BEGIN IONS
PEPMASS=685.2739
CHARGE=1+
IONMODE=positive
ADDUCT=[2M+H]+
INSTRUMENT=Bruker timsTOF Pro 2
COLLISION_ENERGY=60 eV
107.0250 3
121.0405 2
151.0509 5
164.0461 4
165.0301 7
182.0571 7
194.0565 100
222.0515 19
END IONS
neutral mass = 342.1328
formula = C17H18N4O4
fragments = 222.0515 C9H8N3O4+; 194.0565 C8H8N3O3+; 182.0571 C7H8N3O3+; 165.0301 C7H5N2O3+; 151.0509 C7H7N2O2+
smiles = O=c1n(CCO)cc(C#N)c(=O)n1CC(=O)Nc1ccccc1CC
